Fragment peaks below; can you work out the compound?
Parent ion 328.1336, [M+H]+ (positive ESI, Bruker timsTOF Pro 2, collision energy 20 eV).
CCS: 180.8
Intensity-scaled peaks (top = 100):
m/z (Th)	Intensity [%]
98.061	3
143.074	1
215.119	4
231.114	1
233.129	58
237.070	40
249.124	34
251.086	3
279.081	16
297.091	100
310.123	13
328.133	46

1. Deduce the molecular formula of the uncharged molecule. C14H21N3O4S
2. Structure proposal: CNC(=O)CC1CN(c2ccc(S(=O)(=O)NC)cc2)CC1O
